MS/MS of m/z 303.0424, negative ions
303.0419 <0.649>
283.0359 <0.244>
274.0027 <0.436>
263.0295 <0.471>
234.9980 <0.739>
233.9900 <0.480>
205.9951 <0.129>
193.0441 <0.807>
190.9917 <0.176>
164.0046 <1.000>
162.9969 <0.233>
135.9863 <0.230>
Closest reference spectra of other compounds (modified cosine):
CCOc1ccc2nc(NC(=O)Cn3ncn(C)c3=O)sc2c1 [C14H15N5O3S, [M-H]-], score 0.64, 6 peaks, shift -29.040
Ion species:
[M-H]-
Possible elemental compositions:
C8H17ClN2O6S (+0.3 ppm), C11H14Cl2N4O2 (+1.0 ppm), C12H11F3N2O2S (+1.1 ppm), C10H8N8O2S (+1.9 ppm), C12H14FO6P (-5.0 ppm); 75 CHNOPSFCl formulas within 10 ppm
Formula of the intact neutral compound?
C12H11F3N2O2S
Formula, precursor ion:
C12H10F3N2O2S-
What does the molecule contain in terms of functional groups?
amide; benzene ring; thiazole; trifluoromethyl
Elucidated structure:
c1(OCC)ccc2nc(NC(=O)CC(F)(F)F)sc2c1
MS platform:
Bruker timsTOF Pro 2
Which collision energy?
stepped 20/40/60 eV
Collision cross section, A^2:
165.1
